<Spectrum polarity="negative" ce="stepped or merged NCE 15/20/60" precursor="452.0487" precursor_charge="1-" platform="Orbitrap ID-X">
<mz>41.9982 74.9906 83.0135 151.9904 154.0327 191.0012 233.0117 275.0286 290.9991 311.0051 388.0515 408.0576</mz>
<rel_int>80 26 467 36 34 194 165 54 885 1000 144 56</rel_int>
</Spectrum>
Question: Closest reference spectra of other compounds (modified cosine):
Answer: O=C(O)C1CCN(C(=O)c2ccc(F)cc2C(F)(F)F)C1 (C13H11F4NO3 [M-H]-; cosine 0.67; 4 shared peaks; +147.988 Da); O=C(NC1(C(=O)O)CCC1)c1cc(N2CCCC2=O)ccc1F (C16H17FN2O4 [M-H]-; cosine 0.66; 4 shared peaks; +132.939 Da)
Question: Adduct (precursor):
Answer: [M-H]-
Question: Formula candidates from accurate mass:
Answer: C19H17ClFN3O5S (-0.4 ppm), C12H14ClF6N7OS (-3.0 ppm), C13H22Cl2FN3O7S (+4.5 ppm); 186 CHNOPSFCl formulas within 5 ppm
Question: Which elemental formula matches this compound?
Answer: C19H17ClFN3O5S
Question: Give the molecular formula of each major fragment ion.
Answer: 408.0576 C18H16ClFN3O3S-; 388.0515 C18H12ClFN3O4-; 290.9991 C13H8ClN2O2S-; 233.0117 C11H6ClN2O2-; 154.0327 C7H8NOS-; 83.0135 C4H3O2-; 41.9982 CNO-
Question: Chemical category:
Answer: Carboxylic acids and derivatives / Amino acids, peptides, and analogues
Question: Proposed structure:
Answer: c1(F)cccc(Cl)c1-c1noc(C)c1C(=O)NC1C(=O)N2C1SC(C)(C)C2C(=O)O
Question: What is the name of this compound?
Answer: Flucloxacillin
